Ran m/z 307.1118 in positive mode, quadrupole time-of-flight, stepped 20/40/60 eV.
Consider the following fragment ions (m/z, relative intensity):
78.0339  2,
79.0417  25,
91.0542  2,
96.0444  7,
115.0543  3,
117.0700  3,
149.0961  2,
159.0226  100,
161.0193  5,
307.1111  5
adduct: [M+H]+
formula: C15H18N2O3S
smiles: c1cccc(C(C)(COC)NS(=O)(=O)c2cccnc2)c1
name: N-(1-methoxy-2-phenylpropan-2-yl)pyridine-3-sulfonamide
